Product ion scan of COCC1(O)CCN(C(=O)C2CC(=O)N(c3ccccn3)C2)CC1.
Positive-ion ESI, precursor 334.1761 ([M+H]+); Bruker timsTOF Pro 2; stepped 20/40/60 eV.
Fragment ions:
intense (above 30% of base peak):
334.177 [C17H24N3O4+]
moderate (5-30%):
78.035 [C5H4N+]	96.082 [C6H10N+]	107.061 [C6H7N2+]	133.077 [C8H9N2+]	240.123 [C12H18NO4+]
faint (below 5%):
128.108 [C7H14NO+]	161.072 [C9H9N2O+]	162.092 [C10H12NO+]	189.067 [C10H9N2O2+]	194.118 [C11H16NO2+]	222.113 [C12H16NO3+]	228.123 [C11H18NO4+]	316.167 [C17H22N3O3+]
CCS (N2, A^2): 183.3
